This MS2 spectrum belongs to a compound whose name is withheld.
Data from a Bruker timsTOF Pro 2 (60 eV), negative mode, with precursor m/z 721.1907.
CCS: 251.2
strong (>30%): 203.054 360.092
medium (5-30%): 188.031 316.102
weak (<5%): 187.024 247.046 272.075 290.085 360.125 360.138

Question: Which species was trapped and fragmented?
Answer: [2M-H]-
Question: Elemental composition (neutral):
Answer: C18H19NO5S
Question: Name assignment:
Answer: 4-[4-(4-methoxyphenyl)-5-methylthiophene-2-carbonyl]morpholine-2-carboxylic acid
Question: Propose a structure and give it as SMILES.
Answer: COc1ccc(-c2cc(C(=O)N3CCOC(C(=O)O)C3)sc2C)cc1
